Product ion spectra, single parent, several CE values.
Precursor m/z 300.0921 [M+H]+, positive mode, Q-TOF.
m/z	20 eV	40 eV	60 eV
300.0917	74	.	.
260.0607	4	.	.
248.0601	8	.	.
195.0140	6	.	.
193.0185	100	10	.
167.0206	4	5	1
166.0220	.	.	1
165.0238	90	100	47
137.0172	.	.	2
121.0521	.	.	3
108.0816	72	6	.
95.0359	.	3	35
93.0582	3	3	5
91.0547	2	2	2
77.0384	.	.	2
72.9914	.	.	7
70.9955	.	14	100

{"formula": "C14H13N5OS", "smiles": "C#CCN(CC#CC)C(=O)Cc1csc(-c2nnc[nH]2)n1", "name": "N-(but-2-yn-1-yl)-N-(prop-2-yn-1-yl)-2-[2-(4H-1,2,4-triazol-3-yl)-1,3-thiazol-4-yl]acetamide"}
